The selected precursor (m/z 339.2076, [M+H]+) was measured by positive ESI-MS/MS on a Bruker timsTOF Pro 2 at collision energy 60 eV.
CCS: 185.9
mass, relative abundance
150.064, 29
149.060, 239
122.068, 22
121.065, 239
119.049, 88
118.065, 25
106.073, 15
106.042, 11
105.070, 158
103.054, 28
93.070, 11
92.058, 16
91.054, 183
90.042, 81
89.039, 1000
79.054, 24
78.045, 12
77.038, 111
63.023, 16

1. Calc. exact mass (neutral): 338.1994
2. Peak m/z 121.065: C8H9O+
3. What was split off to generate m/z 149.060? C12H18N2
4. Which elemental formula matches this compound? C21H26N2O2
5. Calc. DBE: 10
6. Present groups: amide; methoxy; tertiary amine; benzene ring; pyrrolidine
7. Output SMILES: C(NC(=O)c1cccc(COC)c1)c1ccccc1CN1CCCC1
